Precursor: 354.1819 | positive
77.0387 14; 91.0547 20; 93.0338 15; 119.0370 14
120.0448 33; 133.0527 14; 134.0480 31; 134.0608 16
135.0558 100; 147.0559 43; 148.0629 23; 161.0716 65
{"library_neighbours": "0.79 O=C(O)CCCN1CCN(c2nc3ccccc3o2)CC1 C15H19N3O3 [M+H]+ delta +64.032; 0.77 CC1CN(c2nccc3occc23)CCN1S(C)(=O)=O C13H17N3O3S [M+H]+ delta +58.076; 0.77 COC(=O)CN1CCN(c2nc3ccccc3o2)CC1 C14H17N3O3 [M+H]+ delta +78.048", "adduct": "[M+H]+", "formula": "C20H23N3O3", "precursor_ion": "C20H24N3O3+", "groups": "methoxy, tertiary amine, benzene ring, piperazine", "smiles": "COc1ccc(OCCN2CCN(c3nc4ccccc4o3)CC2)cc1", "instrument": "Bruker timsTOF Pro 2", "collision_energy": "60 eV", "ccs": "190.3"}
